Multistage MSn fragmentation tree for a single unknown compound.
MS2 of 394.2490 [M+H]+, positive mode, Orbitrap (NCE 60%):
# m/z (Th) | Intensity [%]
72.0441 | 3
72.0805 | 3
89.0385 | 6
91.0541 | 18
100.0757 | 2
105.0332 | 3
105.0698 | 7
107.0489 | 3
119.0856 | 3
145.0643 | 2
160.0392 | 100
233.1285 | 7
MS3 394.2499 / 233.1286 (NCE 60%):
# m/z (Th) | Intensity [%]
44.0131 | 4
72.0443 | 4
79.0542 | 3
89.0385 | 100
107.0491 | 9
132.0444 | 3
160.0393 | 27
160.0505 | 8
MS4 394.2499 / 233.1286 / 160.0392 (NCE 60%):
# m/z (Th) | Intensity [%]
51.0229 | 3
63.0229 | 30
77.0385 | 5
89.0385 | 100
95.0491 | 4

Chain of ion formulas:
C24H32N3O2+, minus C11H15N gives C13H17N2O2+, minus C4H11N gives C9H6NO2+
{"formula": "C24H31N3O2", "smiles": "CCN(CC)C(=O)c1ccc(CNC(=O)N2CC(C)(C)C2c2ccccc2)cc1"}
